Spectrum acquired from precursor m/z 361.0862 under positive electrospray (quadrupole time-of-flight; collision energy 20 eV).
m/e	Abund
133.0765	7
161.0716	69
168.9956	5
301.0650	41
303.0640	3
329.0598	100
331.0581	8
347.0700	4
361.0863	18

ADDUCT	[M+H]+
FORMULA	C17H16N2O5S
GROUPS	ester; lactam; methoxy; aniline nitrogen; sulfonamide; benzene ring
SMILES	c1c(C(=O)OC)cccc1S(=O)(=O)N1CC(=O)N(C)c2ccccc21
